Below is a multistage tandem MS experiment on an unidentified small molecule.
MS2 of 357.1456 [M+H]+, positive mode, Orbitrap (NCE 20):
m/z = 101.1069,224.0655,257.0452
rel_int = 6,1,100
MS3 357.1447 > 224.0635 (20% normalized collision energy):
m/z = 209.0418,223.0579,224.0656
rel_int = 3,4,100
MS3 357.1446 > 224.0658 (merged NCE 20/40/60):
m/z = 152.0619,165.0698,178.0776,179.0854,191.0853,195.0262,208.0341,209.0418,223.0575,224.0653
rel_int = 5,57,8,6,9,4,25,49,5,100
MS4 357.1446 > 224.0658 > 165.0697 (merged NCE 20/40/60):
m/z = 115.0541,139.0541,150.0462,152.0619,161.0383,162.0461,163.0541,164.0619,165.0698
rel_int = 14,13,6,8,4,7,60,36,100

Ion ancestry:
C20H25N2S2+ -(C5H13N2S)-> C15H12S+
formula: C20H24N2S2
smiles: CSc1ccc2c(c1)C(N1CCN(C)CC1)Cc1ccccc1S2
name: methiothepin
